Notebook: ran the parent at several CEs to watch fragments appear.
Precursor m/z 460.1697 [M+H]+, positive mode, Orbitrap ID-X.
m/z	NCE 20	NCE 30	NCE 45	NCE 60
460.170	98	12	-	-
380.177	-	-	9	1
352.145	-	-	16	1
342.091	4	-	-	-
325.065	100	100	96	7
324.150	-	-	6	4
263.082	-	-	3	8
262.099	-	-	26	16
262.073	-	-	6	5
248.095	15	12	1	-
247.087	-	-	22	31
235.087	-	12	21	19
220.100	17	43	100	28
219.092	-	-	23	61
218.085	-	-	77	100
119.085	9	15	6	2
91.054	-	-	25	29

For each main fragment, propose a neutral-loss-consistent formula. 352.145 C23H18N3O+; 262.099 C16H12N3O+; 248.095 C16H12N2O+; 247.087 C16H11N2O+; 219.092 C15H11N2+; 119.085 C9H11+; 91.054 C7H7+
Which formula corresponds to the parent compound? C26H25N3O3S
Is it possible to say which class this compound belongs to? Phenylquinolines
Putative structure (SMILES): CCC(NC(=O)c1c(NS(C)(=O)=O)c(-c2ccccc2)nc2ccccc12)c1ccccc1
Identity: Pavinetant
